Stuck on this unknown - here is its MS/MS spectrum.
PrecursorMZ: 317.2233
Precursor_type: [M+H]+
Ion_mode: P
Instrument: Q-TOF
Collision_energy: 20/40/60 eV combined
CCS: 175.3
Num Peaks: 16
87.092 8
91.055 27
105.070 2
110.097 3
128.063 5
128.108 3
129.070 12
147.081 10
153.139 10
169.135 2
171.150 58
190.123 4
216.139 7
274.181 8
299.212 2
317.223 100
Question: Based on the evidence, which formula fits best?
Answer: C19H28N2O2
Question: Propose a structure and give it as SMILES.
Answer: O=C(CCCc1ccccc1)N1CCN(C2CCCC2O)CC1
